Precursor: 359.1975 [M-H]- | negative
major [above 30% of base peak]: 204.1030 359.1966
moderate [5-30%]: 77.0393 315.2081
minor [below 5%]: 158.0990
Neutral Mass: 360.2049
Formula: C20H28N2O4
Smiles: O=C(O)c1ccccc1C1CCN(C(=O)NCCOC2CCCC2)CC1
Instrument: Bruker timsTOF Pro 2
Collision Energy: 20/40/60 eV combined
Ccs: 205.5
